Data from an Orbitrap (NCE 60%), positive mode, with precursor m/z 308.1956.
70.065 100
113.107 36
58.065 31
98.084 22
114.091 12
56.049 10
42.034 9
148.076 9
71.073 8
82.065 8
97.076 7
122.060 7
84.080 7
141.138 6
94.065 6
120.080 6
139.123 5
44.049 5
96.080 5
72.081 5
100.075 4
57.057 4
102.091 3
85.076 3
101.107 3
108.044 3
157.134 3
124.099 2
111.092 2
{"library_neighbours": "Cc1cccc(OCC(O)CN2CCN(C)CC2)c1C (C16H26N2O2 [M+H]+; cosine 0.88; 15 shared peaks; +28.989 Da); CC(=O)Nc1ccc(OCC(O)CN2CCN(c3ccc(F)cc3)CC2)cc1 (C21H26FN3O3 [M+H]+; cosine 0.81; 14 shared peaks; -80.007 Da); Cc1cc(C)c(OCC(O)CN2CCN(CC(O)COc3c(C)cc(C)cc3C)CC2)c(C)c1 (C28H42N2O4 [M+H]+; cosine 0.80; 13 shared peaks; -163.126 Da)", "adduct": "[M+H]+", "candidate_formulas": "C10H26N7O2P (-0.8 ppm), C9H22FN9O2 (+0.9 ppm), C16H25N3O3 (-4.1 ppm); 8 CHNOPSFCl formulas within 5 ppm", "formula": "C16H25N3O3", "rdbe": "6", "smiles": "CC(=O)Nc1ccc(OCC(O)CN2CCN(C)CC2)cc1", "name": "N-{4-[2-hydroxy-3-(4-methylpiperazin-1-yl)propoxy]phenyl}acetamide"}
